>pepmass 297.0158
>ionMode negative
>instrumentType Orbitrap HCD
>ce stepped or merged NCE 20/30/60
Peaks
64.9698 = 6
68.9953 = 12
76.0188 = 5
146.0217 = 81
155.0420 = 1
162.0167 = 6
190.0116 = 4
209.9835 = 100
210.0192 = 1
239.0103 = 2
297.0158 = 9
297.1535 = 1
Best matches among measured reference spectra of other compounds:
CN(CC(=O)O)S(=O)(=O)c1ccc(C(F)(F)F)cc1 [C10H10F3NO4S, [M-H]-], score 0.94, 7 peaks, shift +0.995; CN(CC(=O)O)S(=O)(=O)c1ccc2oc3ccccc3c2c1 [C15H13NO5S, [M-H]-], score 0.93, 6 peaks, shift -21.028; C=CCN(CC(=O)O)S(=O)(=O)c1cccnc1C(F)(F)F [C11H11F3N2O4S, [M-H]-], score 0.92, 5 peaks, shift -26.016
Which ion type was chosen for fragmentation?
[M-H]-
Deduce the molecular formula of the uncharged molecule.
C9H9F3N2O4S
What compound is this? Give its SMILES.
c1(C(F)(F)F)ccc(S(=O)(=O)N(C)CC(=O)O)cn1
